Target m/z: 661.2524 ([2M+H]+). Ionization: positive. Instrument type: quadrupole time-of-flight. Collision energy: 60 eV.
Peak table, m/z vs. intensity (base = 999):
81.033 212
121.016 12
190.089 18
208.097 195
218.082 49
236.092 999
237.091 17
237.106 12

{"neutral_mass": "330.1216", "formula": "C17H18N2O5", "fragments": "236.092 C12H14NO4+; 208.097 C11H14NO3+; 81.033 C5H5O+", "smiles": "C(=O)(c1ccc(Cn2ccccc2=O)o1)N1CCCC(C(=O)O)C1"}
